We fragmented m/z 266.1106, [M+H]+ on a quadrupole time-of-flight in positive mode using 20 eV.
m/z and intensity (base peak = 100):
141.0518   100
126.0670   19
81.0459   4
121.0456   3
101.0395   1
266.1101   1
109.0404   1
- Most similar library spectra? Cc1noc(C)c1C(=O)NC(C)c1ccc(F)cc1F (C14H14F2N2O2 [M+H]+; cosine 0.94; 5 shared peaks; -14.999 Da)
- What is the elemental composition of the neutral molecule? C13H13F2N3O
- Which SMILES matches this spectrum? n1cccn1CC(=O)NC(C)c1ccc(F)cc1F
- Identified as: N-[1-(2,4-difluorophenyl)ethyl]-2-(1H-pyrazol-1-yl)acetamide
